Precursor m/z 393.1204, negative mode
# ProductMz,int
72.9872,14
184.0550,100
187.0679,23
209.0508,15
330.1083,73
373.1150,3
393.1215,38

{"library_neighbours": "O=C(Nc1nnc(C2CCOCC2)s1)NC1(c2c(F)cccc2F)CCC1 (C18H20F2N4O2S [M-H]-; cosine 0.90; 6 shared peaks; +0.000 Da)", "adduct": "[M-H]-", "formula": "C18H20F2N4O2S", "fragments": "330.1083 C17H17FN3OS-, 187.0679 C11H8FN2-, 184.0550 C7H10N3OS-", "smiles": "O=C(Nc1nnc(C2CCOCC2)s1)NC1(c2ccc(F)cc2F)CCC1", "instrument": "Bruker timsTOF Pro 2", "collision_energy": "20/40/60 eV combined", "ccs": "197.3"}
